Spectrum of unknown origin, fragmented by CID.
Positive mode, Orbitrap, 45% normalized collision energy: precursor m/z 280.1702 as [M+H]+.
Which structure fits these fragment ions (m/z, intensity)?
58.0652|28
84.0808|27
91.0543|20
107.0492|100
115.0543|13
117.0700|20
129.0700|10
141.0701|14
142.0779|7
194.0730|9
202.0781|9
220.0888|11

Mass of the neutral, [M+H]+ basis: 280.1702 - 1.0073 = 279.1629 Da
Against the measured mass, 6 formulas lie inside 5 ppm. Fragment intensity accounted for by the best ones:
C11H23ClFN5 +1.2 ppm, 28%
C16H22FNO2 -1.9 ppm, 84%
C19H21NO +2.2 ppm, 97%
C9H19F2N7O +3.6 ppm, 32%
C9H22FN7S -4.4 ppm, 32%
Going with C19H21NO here - most fragments fit it, +2.2 ppm off, RDBE 10.
Diagnostic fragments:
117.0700 C9H9+, loss of C10H13NO
107.0492 C7H7O+, loss of C12H15N
91.0543 C7H7+, loss of C12H15NO; benzyl/tropylium
84.0808 C5H10N+, loss of C14H12O
58.0652 C3H8N+, loss of C16H14O; dimethyliminium
Structural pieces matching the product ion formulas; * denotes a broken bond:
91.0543 *Cc1ccccc1*
58.0652 *CN(C)C
Chemical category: Dibenzoxepines
The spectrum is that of doxepin, C19H21NO, SMILES CN(C)CCC=C1c2ccccc2COc2ccccc21.
